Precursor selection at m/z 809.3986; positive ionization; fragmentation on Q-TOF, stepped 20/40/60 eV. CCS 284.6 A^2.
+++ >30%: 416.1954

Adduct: [2M+Na]+
Neutral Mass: 393.2052
Formula: C23H27N3O3
Fragments: 416.1954 C23H27N3NaO3+
